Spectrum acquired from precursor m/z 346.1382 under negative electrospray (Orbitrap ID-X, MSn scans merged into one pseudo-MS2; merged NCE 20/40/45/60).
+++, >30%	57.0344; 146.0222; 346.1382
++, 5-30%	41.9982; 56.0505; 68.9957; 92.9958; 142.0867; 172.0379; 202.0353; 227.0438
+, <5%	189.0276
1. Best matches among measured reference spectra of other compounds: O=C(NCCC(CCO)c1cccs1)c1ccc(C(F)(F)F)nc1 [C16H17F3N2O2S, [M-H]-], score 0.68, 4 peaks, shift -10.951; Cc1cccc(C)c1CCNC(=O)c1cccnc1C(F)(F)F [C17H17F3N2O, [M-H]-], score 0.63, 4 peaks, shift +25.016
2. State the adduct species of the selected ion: [M-H]-
3. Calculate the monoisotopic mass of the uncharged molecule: 347.1457
4. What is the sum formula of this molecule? C15H20F3N3O3
5. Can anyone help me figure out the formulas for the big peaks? 227.0438 C10H6F3N2O-; 189.0276 C7H4F3N2O-; 146.0222 C6H3F3N-; 142.0867 C7H12NO2-; 68.9957 CF3-; 57.0344 C3H5O-; 56.0505 C3H6N-; 41.9982 CNO-
6. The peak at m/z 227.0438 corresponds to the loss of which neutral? C5H13NO2
7. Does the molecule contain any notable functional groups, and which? amide, alcohol, tertiary amine, pyridine, morpholine, trifluoromethyl
8. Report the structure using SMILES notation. CC1COCC(CO)(CNC(=O)c2ccnc(C(F)(F)F)c2)N1C
